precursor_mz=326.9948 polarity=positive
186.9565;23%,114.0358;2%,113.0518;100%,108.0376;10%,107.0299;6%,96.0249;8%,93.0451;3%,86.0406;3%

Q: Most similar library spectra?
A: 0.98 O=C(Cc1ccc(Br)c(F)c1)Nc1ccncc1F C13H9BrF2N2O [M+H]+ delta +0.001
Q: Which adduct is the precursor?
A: [M+H]+
Q: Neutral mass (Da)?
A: 325.9866
Q: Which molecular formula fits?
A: C13H9BrF2N2O
Q: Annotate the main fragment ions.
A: 96.0249 C5H3FN+, 93.0451 C5H5N2+
Q: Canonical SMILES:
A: O=C(Cc1cc(Br)ccc1F)Nc1ccncc1F
Q: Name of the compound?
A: 2-(5-bromo-2-fluorophenyl)-N-(3-fluoropyridin-4-yl)acetamide
Q: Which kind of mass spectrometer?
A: Bruker timsTOF Pro 2
Q: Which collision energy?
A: 60 eV
Q: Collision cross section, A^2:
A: 165.7
